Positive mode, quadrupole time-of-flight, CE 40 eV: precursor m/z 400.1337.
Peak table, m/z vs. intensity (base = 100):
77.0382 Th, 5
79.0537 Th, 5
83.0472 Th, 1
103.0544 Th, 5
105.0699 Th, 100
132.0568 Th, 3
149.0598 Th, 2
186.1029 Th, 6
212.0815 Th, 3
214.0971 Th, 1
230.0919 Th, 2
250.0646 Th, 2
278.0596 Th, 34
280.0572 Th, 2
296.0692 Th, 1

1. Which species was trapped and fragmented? [M+H]+
2. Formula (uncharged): C20H21N3O4S
3. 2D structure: Cc1cc(S(=O)(=O)Nc2ccn(C(C)c3ccccc3)n2)cc(C(=O)O)c1C
